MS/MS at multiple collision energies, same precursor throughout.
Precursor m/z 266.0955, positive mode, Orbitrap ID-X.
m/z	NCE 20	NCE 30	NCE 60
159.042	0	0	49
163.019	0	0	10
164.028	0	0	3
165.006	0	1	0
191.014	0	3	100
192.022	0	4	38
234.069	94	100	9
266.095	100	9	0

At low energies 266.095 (C12H16N3O2S+) dominates the spectrum; 191.014 (C8H5N3OS+) does so at high energies.
{"adduct": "[M+H]+", "formula": "C12H15N3O2S", "class": "2-benzimidazolylcarbamic acid esters", "smiles": "O(C)C(=O)Nc1nc2ccc(SCCC)cc2[nH]1", "name": "albendazole"}
